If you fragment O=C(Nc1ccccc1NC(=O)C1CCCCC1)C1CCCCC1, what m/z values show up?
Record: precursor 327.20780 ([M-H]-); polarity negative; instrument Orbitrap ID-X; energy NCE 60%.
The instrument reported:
• 107.06082=100 "C6H7N2-"
• 199.12320=14 "C13H15N2-"
• 217.13376=33 "C13H17N2O-"
